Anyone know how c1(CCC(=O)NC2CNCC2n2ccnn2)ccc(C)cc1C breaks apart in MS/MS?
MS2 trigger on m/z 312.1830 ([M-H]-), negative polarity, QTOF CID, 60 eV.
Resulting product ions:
80.038,0.03 [C4H4N2-] 81.046,1.00 [C4H5N2-] 93.045,0.02 [C5H5N2-] 106.041,0.14 [C5H4N3-] 107.025,0.03 122.073,0.25 [C6H8N3-] 124.088,0.37 [C6H10N3-] 142.041,0.03 157.068,0.08
Collision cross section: 179.5
